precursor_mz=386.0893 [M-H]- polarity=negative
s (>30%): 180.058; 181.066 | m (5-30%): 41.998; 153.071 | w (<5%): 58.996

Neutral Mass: 387.0963
Candidate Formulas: C20H21NO3S2 (+0.8 ppm), C17H17ClF3N3O2 (+1.1 ppm), C13H18F4N3O4P (-1.4 ppm), C15H22ClF3NO3P (-3.1 ppm), C13H10F5N9 (-3.5 ppm); 72 CHNOPSFCl formulas within 5 ppm
Formula: C20H21NO3S2
Groups: amide; alcohol; thioether; benzene ring
Smiles: O=C(NCC1(O)CSCCSC1)C1c2ccccc2Oc2ccccc21
Name: N-[(6-hydroxy-1,4-dithiepan-6-yl)methyl]-9H-xanthene-9-carboxamide
Instrument: Orbitrap ID-X
Collision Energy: NCE 60
